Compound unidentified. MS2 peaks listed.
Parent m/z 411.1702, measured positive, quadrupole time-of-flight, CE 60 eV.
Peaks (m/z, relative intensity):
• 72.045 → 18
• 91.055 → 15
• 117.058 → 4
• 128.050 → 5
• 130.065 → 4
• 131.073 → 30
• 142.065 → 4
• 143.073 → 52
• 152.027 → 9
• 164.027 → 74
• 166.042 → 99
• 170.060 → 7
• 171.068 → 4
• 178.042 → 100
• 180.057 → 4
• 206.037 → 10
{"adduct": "[M+H]+", "neutral_mass": "410.1622", "precursor_ion": "C21H24ClN6O+", "fragments": "206.037 C11H9ClNO+, 178.042 C10H9ClN+, 166.042 C9H9ClN+, 164.027 C9H7ClN+, 143.073 C10H9N+, 131.073 C9H9N+, 91.055 C7H7+, 72.045 C3H6NO+", "diagnostic_ions": "91.055 = benzyl/tropylium", "formula": "C21H23ClN6O", "rdbe": "13", "groups": "amide; aniline nitrogen; benzene ring; aryl chloride", "smiles": "Clc1ccc2c(c1)C(CC(=O)N(C)C)CN2Cc1nnnn1Cc1ccccc1"}
